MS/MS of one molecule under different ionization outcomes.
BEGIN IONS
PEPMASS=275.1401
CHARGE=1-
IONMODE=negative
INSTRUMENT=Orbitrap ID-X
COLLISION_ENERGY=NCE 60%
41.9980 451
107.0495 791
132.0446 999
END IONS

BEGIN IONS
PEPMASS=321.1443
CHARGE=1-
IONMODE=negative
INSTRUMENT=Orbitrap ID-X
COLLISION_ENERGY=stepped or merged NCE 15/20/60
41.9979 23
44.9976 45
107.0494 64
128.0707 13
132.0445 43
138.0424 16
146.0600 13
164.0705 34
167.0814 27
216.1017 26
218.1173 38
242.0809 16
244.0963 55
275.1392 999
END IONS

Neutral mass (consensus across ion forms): 276.1474 from 275.1401 as [M-H]-, 276.1461 from 321.1443 as [M+HCOO]-
Q: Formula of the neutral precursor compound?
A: C15H20N2O3
Q: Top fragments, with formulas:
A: from the [M+HCOO]- precursor, 275.1392 C15H19N2O3-; 244.0963 C14H14NO3-; 218.1173 C13H16NO2-; 132.0445 C8H6NO-; 107.0494 C7H7O-
Q: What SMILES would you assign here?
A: CNC(=O)C1CCCCN1C(=O)c1ccc(C)c(O)c1
